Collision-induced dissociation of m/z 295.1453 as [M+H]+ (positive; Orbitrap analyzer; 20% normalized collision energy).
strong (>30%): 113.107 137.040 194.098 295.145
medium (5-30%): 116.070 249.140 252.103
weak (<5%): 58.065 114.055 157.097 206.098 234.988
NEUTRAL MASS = 294.1380
CANDIDATE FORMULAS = C15H19FN2O3 (+0.2 ppm), C13H21F3N2S (+0.9 ppm), C10H20ClFN6O (+3.1 ppm), C18H18N2O2 (+4.1 ppm), C10H23ClN6S (-4.5 ppm); 13 CHNOPSFCl formulas within 5 ppm
FORMULA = C15H19FN2O3
SMILES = Cc1cc(C(=O)N2CCCN(CC(=O)O)CC2)ccc1F
